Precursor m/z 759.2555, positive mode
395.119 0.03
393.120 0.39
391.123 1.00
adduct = [2M+Na]+
formula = C18H25ClN2O2S
instrument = Bruker timsTOF Pro 2
collision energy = stepped 20/40/60 eV
ccs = 264.4
